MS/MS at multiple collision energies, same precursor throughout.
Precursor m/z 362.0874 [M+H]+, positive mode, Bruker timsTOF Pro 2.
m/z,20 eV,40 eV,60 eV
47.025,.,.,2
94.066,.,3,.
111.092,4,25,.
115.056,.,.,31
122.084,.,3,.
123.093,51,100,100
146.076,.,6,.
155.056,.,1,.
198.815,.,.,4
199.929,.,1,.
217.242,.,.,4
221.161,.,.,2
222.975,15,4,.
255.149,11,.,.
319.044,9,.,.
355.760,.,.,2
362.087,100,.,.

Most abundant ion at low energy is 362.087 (C17H21BrN3O+); at high energy it is 123.093 (C7H11N2+).
FRAGMENTS: 222.975 C10H8BrO+; 123.093 C7H11N2+; 115.056 C9H7+; 111.092 C6H11N2+
FORMULA: C17H20BrN3O
SMILES: Cc1nn(C)c(C)c1CNCC1=Cc2cc(Br)ccc2OC1
